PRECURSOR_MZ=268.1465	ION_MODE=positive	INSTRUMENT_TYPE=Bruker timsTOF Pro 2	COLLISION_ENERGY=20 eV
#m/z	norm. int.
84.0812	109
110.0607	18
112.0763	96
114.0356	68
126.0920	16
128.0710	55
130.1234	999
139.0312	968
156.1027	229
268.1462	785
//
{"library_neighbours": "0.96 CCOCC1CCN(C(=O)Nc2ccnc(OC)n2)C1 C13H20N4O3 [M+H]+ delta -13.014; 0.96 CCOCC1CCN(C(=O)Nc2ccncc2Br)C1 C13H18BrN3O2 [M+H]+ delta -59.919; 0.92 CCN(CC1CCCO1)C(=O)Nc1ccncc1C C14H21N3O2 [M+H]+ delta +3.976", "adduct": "[M+H]+", "candidate_formulas": "C13H18FN3O2 (+3.4 ppm), C16H17N3O (+7.7 ppm), C10H22FN3O2S (-9.2 ppm); 10 CHNOPSFCl formulas within 10 ppm", "formula": "C13H18FN3O2", "precursor_ion": "C13H19FN3O2+", "rdbe": "6", "smiles": "N(C(=O)N1CCC(COCC)C1)c1ccncc1F"}
